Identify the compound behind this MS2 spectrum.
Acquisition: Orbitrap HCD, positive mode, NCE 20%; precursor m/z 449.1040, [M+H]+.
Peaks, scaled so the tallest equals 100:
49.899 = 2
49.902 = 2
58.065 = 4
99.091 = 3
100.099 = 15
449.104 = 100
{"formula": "C20H21ClN4O4S", "groups": "methoxy, tertiary amine, sulfonamide, benzene ring, piperazine, aryl chloride", "smiles": "O(C)c1ccc(-c2nnc(-c3cc(S(=O)(=O)N4CCN(C)CC4)ccc3Cl)o2)cc1", "name": "1-{4-CHLORO-3-[5-(4-METHOXYPHENYL)-1,3,4-OXADIAZOL-2-YL]BENZENESULFONYL}-4-METHYLPIPERAZINE"}
